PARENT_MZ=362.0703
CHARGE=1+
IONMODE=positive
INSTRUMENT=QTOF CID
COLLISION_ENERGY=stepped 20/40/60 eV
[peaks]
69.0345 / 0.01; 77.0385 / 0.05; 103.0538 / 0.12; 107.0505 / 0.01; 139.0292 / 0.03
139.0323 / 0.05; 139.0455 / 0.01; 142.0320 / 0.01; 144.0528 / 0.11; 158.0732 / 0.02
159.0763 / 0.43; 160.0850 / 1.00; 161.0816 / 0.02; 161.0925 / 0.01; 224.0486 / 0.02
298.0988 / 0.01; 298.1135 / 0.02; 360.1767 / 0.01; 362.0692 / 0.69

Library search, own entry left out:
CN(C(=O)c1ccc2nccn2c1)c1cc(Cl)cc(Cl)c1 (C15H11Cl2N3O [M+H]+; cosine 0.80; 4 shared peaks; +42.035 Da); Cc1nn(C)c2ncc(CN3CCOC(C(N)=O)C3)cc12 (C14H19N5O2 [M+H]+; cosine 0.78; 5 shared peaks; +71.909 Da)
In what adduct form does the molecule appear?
[M+Na]+
Which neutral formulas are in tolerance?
C8H17F4N5OS2 (0.0 ppm), C15H18ClN3O2S (+0.7 ppm), C13H17ClF3N3S (+8.0 ppm); 91 CHNOPSFCl formulas within 10 ppm
Suggest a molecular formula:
C15H18ClN3O2S
Rings/DBs:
8
Please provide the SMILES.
Cc1nnc(CS(=O)(=O)C(C)c2ccccc2Cl)n1C1CC1
